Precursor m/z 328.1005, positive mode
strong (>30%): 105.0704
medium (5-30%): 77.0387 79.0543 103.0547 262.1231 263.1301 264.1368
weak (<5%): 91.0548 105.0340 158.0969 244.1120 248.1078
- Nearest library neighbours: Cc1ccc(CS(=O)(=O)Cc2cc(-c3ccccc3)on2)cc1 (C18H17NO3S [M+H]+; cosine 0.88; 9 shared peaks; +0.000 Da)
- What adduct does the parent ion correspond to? [M+H]+
- Formula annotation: C18H17NO3S
- Can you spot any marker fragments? 91.0548 = benzyl/tropylium; 77.0387 = phenyl
- What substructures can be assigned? sulfone; benzene ring
- Structure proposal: Cc1cccc(CS(=O)(=O)Cc2cc(-c3ccccc3)on2)c1
- Compound: 3-{[(3-methylphenyl)methanesulfonyl]methyl}-5-phenyl-1,2-oxazole
- Instrument: Bruker timsTOF Pro 2
- CE: 20/40/60 eV combined
- Collision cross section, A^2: 171.8
